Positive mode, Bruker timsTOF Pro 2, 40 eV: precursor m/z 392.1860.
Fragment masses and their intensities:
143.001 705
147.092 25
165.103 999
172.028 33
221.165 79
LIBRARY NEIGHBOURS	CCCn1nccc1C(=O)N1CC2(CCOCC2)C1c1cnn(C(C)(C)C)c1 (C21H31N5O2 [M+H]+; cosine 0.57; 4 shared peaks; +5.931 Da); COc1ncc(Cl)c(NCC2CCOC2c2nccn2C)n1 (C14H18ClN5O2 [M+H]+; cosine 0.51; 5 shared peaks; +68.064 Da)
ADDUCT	[M+H]+
FORMULA	C19H26ClN5O2
RDBE	9
SMILES	Cn1cc(Cl)c(C(=O)N2CC3(CCOCC3)C2c2cnn(C(C)(C)C)c2)n1
